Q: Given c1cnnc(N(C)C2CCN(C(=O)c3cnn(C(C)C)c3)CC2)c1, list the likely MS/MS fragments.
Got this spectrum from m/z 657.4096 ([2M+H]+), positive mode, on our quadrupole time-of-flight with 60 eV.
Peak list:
Dominant, 30-100%: [137.0717 [C7H9N2O+]]
Intermediate, 5-30%: [95.0241 [C4H3N2O+], 219.1243 [C11H15N4O+]]
Minor, 0-5%: [220.1450 [C12H18N3O+]]
Collision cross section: 255.6
